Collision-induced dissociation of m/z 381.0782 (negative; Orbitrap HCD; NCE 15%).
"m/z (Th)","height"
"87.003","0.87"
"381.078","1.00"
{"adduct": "[M+Cl]-", "candidate_formulas": "C18H19ClN2O3 (+1.1 ppm), C13H22ClF3N2OS (-1.6 ppm), C17H19N2O4P (+1.6 ppm), C15H23Cl2F3O (+2.9 ppm); 43 CHNOPSFCl formulas within 5 ppm", "formula": "C18H19ClN2O3"}
